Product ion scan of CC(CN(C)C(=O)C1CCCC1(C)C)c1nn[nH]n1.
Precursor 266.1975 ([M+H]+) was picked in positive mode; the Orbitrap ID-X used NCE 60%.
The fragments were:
m/z (Th) | Intensity | label
:--- | :--- | :---
55.0540 | 100 | C4H7+
97.1009 | 29 | C7H13+
44.0494 | 25 | C2H6N+
69.0696 | 6 | C5H9+
